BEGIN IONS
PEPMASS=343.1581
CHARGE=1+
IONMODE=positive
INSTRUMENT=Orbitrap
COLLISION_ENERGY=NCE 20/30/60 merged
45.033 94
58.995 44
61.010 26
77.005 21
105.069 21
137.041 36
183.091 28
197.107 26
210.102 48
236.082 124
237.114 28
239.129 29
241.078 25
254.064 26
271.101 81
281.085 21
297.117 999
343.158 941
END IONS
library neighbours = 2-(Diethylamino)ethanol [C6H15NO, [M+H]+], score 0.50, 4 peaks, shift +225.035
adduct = [M+H]+
formula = C18H22N4OS
precursor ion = C18H23N4OS+
fragments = 297.117 C16H17N4S+; 271.101 C14H15N4S+; 58.995 C2H3S+; 45.033 C2H5O+
neutral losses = C2H6O (ethanol) to 297.117
smiles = CCOCCSc1nnc(C)c2cnn(-c3ccc(C)c(C)c3)c12
